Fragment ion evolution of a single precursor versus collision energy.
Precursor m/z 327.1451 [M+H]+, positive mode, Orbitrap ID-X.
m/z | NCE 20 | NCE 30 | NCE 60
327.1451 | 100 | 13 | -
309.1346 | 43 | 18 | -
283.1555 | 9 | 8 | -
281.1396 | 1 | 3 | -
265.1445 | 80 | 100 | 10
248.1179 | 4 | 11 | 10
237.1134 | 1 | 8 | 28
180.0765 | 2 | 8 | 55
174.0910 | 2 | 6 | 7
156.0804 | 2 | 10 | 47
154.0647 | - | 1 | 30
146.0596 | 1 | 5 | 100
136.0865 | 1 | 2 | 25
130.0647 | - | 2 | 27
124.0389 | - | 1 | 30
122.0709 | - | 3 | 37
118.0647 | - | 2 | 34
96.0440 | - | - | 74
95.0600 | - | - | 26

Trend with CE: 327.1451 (C17H19N4O3+) dominant early, 146.0596 (C9H8NO+) dominant late.
FRAGMENTS	309.1346 C17H17N4O2+, 265.1445 C16H17N4+, 237.1134 C14H13N4+, 180.0765 C8H10N3O2+, 156.0804 C11H10N+, 154.0647 C11H8N+, 146.0596 C9H8NO+, 136.0865 C7H10N3+
FORMULA	C17H18N4O3
SMILES	Cc1cc(C(=O)O)nc(N2CCCC(C(=O)c3ccccn3)C2)n1
